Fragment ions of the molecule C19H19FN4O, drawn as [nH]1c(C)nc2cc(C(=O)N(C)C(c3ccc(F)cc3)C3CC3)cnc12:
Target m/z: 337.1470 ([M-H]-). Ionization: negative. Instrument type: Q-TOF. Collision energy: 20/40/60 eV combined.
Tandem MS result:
Peak m/z	Relative intensity	label
337.1475	100	C19H18FN4O-
187.0626	62	C9H7N4O-
131.0492	43
130.0414	10	C7H4N3-
159.0436	2	C8H5N3O-
